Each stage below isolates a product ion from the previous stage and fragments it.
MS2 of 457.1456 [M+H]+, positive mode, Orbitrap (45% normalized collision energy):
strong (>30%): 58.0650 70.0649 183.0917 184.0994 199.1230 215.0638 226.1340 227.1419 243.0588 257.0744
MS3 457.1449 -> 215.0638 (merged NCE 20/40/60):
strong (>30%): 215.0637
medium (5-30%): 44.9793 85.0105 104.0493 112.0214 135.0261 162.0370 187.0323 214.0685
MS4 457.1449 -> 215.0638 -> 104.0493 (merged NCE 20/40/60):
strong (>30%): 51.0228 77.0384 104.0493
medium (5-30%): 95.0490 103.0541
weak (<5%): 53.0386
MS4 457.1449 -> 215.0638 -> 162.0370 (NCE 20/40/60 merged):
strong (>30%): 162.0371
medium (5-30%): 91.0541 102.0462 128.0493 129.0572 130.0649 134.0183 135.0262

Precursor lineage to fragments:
C23H26ClN4O2S+ -(C11H15ClN2O2)-> C12H11N2S+ -(C5H5NS)-> C7H6N+
C23H26ClN4O2S+ -(C11H15ClN2O2)-> C12H11N2S+ -(C3H3N)-> C9H8NS+
Q: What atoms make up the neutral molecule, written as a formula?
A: C23H25ClN4O2S
Q: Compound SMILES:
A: COc1ccc(NC(=O)CSC2=NC3(CCN(C)CC3)N=C2c2ccccc2)cc1Cl
